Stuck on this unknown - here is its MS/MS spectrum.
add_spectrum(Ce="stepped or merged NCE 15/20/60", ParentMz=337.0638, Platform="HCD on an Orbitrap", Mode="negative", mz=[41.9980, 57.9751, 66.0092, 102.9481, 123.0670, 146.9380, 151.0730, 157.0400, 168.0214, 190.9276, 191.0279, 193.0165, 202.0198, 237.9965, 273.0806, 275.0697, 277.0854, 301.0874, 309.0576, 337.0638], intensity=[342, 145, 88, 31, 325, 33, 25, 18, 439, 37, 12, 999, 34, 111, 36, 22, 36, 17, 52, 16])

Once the [M-H]- adduct is accounted for, M = 337.0638 + 1.0073 = 338.0711 Da.
Of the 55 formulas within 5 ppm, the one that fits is C13H15ClN6OS (-1.7 ppm, RDBE 9).
Major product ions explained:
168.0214 C8H7ClNO-, loss of C5H7N5S
66.0092 C2N3-, loss of C11H14ClN3OS
57.9751 CNS-, loss of C12H14ClN5O
41.9980 CNO-, loss of C12H14ClN5S; cyanate
Product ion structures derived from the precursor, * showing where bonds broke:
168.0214 *NC(=O)c1ccc(C)cc1Cl
Structure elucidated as CCCn1nnc(NC(=S)NC(=O)c2ccc(C)cc2Cl)n1; its formula is C13H15ClN6OS.
